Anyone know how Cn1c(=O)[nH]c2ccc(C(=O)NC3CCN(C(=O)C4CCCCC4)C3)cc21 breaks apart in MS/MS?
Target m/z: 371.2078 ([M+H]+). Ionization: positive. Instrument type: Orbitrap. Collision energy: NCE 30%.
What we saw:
≤ 5 % at m/z 70.065 [C4H8N+], 95.012, 217.061, 371.206 [C20H27N4O3+].
5–30 % at m/z 83.085 [C6H11+], 261.135 [C13H17N4O2+].
> 30 % at m/z 175.050 [C9H7N2O2+].
